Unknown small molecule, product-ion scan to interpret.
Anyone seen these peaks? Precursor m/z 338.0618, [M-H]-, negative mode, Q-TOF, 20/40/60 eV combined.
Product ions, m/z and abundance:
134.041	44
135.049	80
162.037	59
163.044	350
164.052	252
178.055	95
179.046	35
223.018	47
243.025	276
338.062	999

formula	C14H14FN3O4S
smiles	C1CC(=O)Nc2cc(F)c(S(=O)(=O)NCc3ncc(C)o3)cc21
name	7-fluoro-N-[(5-methyl-1,3-oxazol-2-yl)methyl]-2-oxo-1,2,3,4-tetrahydroquinoline-6-sulfonamide
